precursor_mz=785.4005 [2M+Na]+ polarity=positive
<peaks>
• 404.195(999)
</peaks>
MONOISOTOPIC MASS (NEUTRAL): 381.2052
Best-fit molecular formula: C22H27N3O3
Instrument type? Bruker timsTOF Pro 2
Collision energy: 40 eV
Collision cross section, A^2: 277.6
